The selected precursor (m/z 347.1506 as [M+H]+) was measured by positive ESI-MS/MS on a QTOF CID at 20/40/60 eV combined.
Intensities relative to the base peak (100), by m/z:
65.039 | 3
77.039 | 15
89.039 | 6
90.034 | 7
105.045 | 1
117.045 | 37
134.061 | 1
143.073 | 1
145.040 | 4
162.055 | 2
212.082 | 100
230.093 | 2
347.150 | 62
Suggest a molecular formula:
C20H18N4O2
Proposed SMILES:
O=C(c1nc(C2CC2)n(-c2ccccc2)n1)N1CCOc2ccccc21
